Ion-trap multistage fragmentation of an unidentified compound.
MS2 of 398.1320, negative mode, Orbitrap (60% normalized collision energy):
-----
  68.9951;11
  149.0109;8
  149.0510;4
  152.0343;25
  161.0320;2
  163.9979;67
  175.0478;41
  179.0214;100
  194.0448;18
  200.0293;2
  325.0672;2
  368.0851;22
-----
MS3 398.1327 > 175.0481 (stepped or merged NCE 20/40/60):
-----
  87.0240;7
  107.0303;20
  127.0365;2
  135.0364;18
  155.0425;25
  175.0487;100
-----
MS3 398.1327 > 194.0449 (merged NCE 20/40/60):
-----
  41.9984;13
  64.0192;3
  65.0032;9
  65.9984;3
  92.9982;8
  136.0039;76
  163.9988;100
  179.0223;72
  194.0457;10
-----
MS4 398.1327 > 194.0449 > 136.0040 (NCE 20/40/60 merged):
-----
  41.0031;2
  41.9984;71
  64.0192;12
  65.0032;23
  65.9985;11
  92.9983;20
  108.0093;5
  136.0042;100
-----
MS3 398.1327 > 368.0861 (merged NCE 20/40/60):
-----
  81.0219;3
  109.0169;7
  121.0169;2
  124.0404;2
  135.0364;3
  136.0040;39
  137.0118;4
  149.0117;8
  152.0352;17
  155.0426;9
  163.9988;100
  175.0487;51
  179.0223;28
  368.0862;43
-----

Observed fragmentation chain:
C18H19F3N3O4- -(C11H13NO4)-> C7H6F3N2-
C18H19F3N3O4- -(C9H11F3N2)-> C9H8NO4- -(C3H6O)-> C6H2NO3-
C18H19F3N3O4- -(C2H6)-> C16H13F3N3O4-
adduct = [M-H]-
formula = C18H20F3N3O4
smiles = COc1cc(NC(=O)Cn2nc(C(F)(F)F)c3c2CCC3)cc(OC)c1OC
name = 2-[3-(trifluoromethyl)-5,6-dihydrocyclopenta[c]pyrazol-1(4H)-yl]-N-(3,4,5-trimethoxyphenyl)acetamide
